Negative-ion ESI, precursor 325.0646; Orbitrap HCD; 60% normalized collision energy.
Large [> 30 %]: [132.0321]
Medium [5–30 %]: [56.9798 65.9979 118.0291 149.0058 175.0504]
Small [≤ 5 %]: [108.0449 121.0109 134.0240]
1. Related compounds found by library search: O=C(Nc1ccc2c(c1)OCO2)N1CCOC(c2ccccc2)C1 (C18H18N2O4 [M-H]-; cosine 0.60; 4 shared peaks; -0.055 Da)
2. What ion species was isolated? [M-H]-
3. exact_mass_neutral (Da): 326.0725
4. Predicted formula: C17H14N2O3S
5. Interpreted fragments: 175.0504 C9H7N2O2-, 149.0058 C8H5OS-, 132.0321 C7H4N2O-, 118.0291 C7H4NO-
6. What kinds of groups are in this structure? alcohol, benzene ring, furan, thiophene
7. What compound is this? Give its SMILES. c1(-c2ccc(C(O)CNc3nc4ccccc4o3)s2)ccco1
